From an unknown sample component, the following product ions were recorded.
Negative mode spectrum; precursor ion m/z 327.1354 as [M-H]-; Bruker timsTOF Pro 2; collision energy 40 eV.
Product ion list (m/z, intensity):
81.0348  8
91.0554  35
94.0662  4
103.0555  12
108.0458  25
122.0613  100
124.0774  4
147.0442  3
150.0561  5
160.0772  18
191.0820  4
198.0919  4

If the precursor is [M-H]-, then M = 327.1354 + 1.0073 = 328.1427 Da.
How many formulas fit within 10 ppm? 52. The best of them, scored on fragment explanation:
C11H20N8O2S -1.0 ppm, 100%
C18H20N2O4 +1.1 ppm, 100%
C12H21N6O3P +4.3 ppm, 100%
Tied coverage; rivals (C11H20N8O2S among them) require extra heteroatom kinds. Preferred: C18H20N2O4, +1.1 ppm, RDBE 10.
Fragment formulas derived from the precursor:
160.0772 C10H10NO-, loss of C8H9NO3
150.0561 C8H8NO2-, loss of C10H11NO2
122.0613 C7H8NO-, loss of C11H11NO3
108.0458 C6H6NO-, loss of C12H13NO3
103.0555 C8H7-, loss of C10H12N2O4
94.0662 C6H8N-, loss of C12H11NO4
91.0554 C7H7-, loss of C11H12N2O4
So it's Cc1nc(C2CC2)oc1C(=O)N(C)C(Cc1ccccc1)C(=O)O, which fits C18H20N2O4.
